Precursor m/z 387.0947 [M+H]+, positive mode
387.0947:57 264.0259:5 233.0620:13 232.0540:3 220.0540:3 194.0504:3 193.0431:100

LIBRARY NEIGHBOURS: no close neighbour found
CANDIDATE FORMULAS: C19H24Cl2O2S (0.0 ppm), C25H16ClFO (+0.1 ppm), C18H18N4O2S2 (+0.8 ppm), C15H19N2O8P (-1.2 ppm); 92 CHNOPSFCl formulas within 5 ppm
FORMULA: C18H18N4O2S2
SMILES: COc1ccc2c(c1)SCC(NNC1=Nc3ccc(OC)cc3SC1)=N2
NAME: 7-methoxy-3-[2-(7-methoxy-2H-1,4-benzothiazin-3-yl)hydrazino]-2H-1,4-benzothiazine
INSTRUMENT: Orbitrap ID-X
COLLISION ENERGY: NCE 20%
